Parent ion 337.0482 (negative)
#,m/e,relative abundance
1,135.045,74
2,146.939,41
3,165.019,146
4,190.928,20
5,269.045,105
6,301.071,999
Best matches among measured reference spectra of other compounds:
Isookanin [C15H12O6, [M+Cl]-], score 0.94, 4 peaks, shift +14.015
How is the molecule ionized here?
[M+Cl]-
Uncharged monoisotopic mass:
302.0790
Formula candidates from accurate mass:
C16H14O6 (-0.8 ppm), C10H15FN6S2 (+1.4 ppm), C13H6N10 (+3.7 ppm); 31 CHNOPSFCl formulas within 5 ppm
Provide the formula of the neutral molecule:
C16H14O6
Likely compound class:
O-methylated flavonoids
Biosynthetic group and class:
Shikimates and Phenylpropanoids; Flavonoids
Enter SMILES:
COc1cc(O)c2c(c1)OC(c1cc(O)cc(O)c1)CC2=O
So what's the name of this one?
Blumeatin
From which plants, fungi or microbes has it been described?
Vitex agnus-castus, Dodonaea viscosa
Instrument:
Orbitrap ID-X
Energy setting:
NCE 20%
